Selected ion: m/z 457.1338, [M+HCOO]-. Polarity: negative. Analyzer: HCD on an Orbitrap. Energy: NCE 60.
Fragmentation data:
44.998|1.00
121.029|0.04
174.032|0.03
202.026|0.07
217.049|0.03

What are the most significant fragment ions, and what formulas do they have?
202.026 C11H6O4-, 44.998 CHO2-
How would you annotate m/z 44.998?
CHO2-
So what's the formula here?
C19H24O10
Which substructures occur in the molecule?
ester; alcohol; methoxy; glycoside; benzene ring; furan
Best-matching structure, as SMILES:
COC(=O)CCc1cc2ccoc2c(OC)c1OC1OC(CO)C(O)C(O)C1O
What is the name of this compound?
Cnidioside B methyl ester
